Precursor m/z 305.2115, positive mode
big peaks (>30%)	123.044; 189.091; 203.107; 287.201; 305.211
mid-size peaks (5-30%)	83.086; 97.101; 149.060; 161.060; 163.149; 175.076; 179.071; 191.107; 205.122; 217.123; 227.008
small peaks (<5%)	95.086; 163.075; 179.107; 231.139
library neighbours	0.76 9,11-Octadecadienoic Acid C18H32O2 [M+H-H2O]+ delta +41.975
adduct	[M+H-H2O]+
candidate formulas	C19H30O4 (+1.2 ppm), C10H24F2N10 (-1.7 ppm), C20H26N4 (-3.0 ppm), C13H31N4O3P (+4.4 ppm); 8 CHNOPSFCl formulas within 5 ppm
formula	C19H30O4
class	Fatty alcohols
groups	ketone; phenol; alcohol; benzene ring; long alkyl chain
smiles	CC(O)CCCCCCCCCC(=O)Cc1cc(O)cc(O)c1
instrument	Orbitrap ID-X
collision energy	NCE 15%
